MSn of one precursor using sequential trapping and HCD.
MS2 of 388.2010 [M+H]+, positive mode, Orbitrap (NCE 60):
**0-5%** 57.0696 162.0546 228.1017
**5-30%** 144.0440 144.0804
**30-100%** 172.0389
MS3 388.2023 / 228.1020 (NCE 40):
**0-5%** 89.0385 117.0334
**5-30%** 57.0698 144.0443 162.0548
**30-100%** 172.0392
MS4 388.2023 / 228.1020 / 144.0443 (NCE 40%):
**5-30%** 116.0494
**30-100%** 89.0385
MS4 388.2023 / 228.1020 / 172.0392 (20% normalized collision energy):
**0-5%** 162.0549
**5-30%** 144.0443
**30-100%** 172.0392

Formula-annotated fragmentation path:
C24H26N3O2+, minus C10H12N2 gives C14H14NO2+, minus C5H8O gives C9H6NO+
C24H26N3O2+, minus C10H12N2 gives C14H14NO2+, minus C4H8 gives C10H6NO2+
Anyone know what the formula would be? C24H25N3O2. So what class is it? Isoquinolones and derivatives. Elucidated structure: CC(C)Cn1cc(C(=O)NCCc2c[nH]c3ccccc23)c2ccccc2c1=O.
